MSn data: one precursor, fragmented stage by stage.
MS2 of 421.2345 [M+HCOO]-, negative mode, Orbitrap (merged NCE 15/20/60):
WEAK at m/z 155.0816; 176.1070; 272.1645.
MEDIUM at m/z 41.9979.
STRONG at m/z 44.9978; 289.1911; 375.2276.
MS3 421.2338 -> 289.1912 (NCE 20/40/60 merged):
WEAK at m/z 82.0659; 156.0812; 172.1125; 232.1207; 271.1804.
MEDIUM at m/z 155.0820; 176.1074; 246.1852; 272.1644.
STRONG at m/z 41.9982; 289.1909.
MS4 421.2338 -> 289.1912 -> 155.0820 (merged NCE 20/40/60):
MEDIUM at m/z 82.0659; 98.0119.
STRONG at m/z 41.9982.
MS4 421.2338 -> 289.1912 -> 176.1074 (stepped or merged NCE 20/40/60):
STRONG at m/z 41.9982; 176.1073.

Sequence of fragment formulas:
C22H33N2O6- -(C5H8O4)-> C17H25N2O2- -(C10H14)-> C7H11N2O2-
C22H33N2O6- -(C5H8O4)-> C17H25N2O2- -(C6H11NO)-> C11H14NO-
Q: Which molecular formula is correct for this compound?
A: C21H32N2O4
Q: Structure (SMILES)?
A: O=C(NC(CC(C)C)C(=O)NCCC(=O)OC)c1ccc(C(C)(C)C)cc1
